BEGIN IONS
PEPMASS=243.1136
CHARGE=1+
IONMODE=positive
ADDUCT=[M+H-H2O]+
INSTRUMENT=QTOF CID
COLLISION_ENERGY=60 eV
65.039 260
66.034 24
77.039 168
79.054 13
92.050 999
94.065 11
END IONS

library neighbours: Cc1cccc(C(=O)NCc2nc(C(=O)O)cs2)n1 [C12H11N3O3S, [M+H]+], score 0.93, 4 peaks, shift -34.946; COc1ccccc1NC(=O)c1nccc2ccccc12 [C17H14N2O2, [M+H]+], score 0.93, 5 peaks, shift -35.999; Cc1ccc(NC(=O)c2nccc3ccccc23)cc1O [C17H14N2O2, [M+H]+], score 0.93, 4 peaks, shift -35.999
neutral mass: 260.1161
formula: C14H16N2O3
fragments: 92.050 C6H6N+; 77.039 C6H5+; 65.039 C5H5+
smiles: Cc1ccnc(C(=O)NC2CC2C2CC2C(=O)O)c1
